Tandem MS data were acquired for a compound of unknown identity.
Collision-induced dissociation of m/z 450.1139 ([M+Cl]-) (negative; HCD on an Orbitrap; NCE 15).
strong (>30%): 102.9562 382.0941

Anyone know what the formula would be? C17H26ClN5O3S. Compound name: 5-chloro-N-[1-(1-methanesulfonylpiperidine-4-carbonyl)piperidin-4-yl]-N-methylpyrimidin-2-amine. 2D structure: CN(c1ncc(Cl)cn1)C1CCN(C(=O)C2CCN(S(C)(=O)=O)CC2)CC1.
